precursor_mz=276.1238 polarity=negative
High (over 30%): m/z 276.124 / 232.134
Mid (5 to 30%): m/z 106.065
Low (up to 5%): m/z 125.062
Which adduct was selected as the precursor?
[M-H]-
Q: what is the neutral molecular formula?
C15H19NO4
Identify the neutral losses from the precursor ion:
CO2 (carbon dioxide) to 232.134
Note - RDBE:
7
Molecular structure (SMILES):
Cc1cc(NC(=O)CCC2CCCO2)ccc1C(=O)O
Assigned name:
2-methyl-4-[3-(oxolan-2-yl)propanamido]benzoic acid
Instrument:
Bruker timsTOF Pro 2
Collision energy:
20 eV
Collision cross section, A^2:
182.4
